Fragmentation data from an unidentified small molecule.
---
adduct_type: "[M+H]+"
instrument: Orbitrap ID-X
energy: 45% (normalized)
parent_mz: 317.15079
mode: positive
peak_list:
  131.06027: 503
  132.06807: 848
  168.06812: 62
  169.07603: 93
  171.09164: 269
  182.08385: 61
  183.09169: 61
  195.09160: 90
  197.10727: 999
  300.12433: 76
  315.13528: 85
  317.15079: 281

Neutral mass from [M+H]+: 317.15079 - 1.0073 = 316.1435 Da.
Formula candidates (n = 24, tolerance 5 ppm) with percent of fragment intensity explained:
C18H16N6 -0.4 ppm, 100%
C17H20N2O4 +3.8 ppm, 95%
C15H17FN6O -4.0 ppm, 95%
The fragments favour C18H16N6 (-0.4 ppm; RDBE 14).
Formulas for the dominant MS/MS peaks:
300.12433 C18H14N5+, loss of ammonia (H3N)
197.10727 C13H13N2+, loss of C5H4N4
195.09160 C13H11N2+, loss of C5H6N4
182.08385 C12H10N2+, loss of C6H7N4
171.09164 C11H11N2+, loss of C7H6N4
169.07603 C11H9N2+, loss of C7H8N4
168.06812 C11H8N2+, loss of C7H9N4
132.06807 C8H8N2+, loss of C10H9N4
131.06027 C8H7N2+, loss of C10H10N4
The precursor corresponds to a C18H16N6 species with structure N#Cc1ccnc(N2CCC(c3ccc4cccnc4n3)CC2)n1.
